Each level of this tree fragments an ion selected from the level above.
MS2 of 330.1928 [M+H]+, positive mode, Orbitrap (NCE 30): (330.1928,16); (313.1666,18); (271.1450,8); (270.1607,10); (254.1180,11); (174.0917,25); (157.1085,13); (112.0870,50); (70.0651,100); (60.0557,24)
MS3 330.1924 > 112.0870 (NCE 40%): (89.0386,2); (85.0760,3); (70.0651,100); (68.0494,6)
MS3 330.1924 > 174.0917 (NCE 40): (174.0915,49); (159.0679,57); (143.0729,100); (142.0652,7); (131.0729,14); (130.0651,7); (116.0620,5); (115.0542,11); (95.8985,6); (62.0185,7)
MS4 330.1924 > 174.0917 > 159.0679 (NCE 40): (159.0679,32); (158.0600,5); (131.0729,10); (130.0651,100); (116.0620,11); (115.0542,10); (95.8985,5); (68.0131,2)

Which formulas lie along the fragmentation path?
C17H24N5O2+ -(C12H14N2O2)-> C5H10N3+
C17H24N5O2+ -(C6H12N4O)-> C11H12NO+ -(CH3)-> C10H9NO+
{"formula": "C17H23N5O2", "name": "H-Arg-4MbetaNA", "smiles": "COc1cc(NC(=O)C(N)CCCN=C(N)N)cc2ccccc12"}
